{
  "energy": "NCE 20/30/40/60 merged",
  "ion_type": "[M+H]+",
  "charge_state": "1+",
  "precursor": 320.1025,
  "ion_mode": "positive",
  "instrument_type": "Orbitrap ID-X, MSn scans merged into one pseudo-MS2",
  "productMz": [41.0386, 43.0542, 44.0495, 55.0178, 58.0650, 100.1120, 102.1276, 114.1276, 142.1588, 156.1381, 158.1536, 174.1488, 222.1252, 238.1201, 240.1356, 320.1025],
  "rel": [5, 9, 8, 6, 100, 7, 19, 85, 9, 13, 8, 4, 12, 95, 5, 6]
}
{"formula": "C9H23NO7P2", "fragments": "238.1201 C9H21NO4P+, 156.1381 C9H18NO+, 114.1276 C7H16N+, 102.1276 C6H16N+, 58.0650 C3H8N+", "rdbe": "0", "class": "Bisphosphonates", "smiles": "CCCCCN(C)CCC(O)(P(=O)(O)O)P(=O)(O)O", "name": "Ibandronic Acid"}
